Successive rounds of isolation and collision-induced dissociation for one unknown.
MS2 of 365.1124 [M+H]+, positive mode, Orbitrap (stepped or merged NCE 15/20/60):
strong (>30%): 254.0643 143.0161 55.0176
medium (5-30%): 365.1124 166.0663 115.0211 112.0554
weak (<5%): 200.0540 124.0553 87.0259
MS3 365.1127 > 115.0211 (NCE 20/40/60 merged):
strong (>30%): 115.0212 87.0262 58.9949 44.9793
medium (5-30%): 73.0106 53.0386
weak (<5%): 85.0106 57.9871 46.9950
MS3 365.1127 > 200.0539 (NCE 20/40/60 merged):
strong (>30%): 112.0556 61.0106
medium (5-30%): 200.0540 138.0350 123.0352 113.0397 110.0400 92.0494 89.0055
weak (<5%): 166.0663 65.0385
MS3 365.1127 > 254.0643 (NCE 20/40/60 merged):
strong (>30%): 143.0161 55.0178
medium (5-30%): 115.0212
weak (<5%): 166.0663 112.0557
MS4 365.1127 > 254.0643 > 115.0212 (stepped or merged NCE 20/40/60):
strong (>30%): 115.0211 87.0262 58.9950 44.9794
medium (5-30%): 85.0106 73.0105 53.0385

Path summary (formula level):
C18H19F2N2O2S+ -(C13H12F2N2O)-> C5H7OS+
C18H19F2N2O2S+ -(C9H8FNO)-> C9H11FNOS+
C18H19F2N2O2S+ -(C6H6FN)-> C12H13FNO2S+ -(C7H6FNO)-> C5H7OS+
formula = C18H18F2N2O2S
smiles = C(=O)(CCSCCC(=O)Nc1cccc(F)c1)Nc1cccc(F)c1
name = 3-{[3-(3-fluoroanilino)-3-oxopropyl]sulfanyl}-N-(3-fluorophenyl)propanamide
